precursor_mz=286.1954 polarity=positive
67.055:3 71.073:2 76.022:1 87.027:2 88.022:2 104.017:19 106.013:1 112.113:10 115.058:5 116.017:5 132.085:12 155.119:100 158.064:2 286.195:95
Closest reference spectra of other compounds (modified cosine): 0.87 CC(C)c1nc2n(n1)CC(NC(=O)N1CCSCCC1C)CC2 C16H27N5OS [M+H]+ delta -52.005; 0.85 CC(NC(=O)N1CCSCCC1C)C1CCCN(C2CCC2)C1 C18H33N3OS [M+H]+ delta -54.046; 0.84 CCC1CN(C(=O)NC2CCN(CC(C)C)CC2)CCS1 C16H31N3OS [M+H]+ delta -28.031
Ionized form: [M+H]+
Which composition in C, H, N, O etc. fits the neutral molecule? C14H27N3OS
Formula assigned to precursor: C14H28N3OS+
Which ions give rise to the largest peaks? 155.119 C8H15N2O+; 132.085 C6H14NS+; 104.017 C3H6NOS+
Neutral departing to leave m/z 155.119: C6H13NS
Common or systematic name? N-[3-(dimethylamino)cyclopentyl]-5-methyl-1,4-thiazepane-4-carboxamide
Assigned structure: CC1CCSCCN1C(=O)NC1CCC(N(C)C)C1
MS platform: Bruker timsTOF Pro 2
Energy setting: stepped 20/40/60 eV
Collision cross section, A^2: 167.8
